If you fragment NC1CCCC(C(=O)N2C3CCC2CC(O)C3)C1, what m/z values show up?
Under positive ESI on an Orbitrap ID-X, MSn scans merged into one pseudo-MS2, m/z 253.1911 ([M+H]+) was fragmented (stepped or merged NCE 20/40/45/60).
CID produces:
• m/z: 56.049, rel: 9, ann: C3H6N+
• m/z: 81.070, rel: 13, ann: C6H9+
• m/z: 83.085, rel: 11, ann: C6H11+
• m/z: 84.081, rel: 9, ann: C5H10N+
• m/z: 93.070, rel: 20, ann: C7H9+
• m/z: 126.091, rel: 29, ann: C7H12NO+
• m/z: 128.107, rel: 88, ann: C7H14NO+
• m/z: 253.191, rel: 100, ann: C14H25N2O2+
